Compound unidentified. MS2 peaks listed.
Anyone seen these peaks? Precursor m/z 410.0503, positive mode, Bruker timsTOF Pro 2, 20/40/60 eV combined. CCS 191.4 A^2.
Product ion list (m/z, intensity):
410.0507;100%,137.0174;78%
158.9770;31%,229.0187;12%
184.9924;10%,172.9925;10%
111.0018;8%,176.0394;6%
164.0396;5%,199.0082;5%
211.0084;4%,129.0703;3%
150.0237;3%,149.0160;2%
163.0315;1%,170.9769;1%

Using [M+H]+, the arithmetic 410.0503 - 1.0073 gives 409.0430 Da for M.
Accurate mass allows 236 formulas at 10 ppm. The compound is C18H17Cl2N3O2S (+2.9 ppm, 11 rings plus double bonds).
What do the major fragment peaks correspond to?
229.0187 C11H11Cl2O+, loss of C7H7N3OS
184.9924 C9H7Cl2+, loss of C9H11N3O2S
172.9925 C8H7Cl2+, loss of C10H11N3O2S
158.9770 C7H5Cl2+, loss of C11H13N3O2S
137.0174 C6H5N2S+, loss of C12H13Cl2NO2
Annotation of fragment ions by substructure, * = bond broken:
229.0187 *C1(c2ccc(Cl)cc2Cl)CCOCC1
137.0174 *Cc1cn2ccsc2n1
Match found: C18H17Cl2N3O2S / O=C(NCc1cn2ccsc2n1)C1(c2ccc(Cl)cc2Cl)CCOCC1
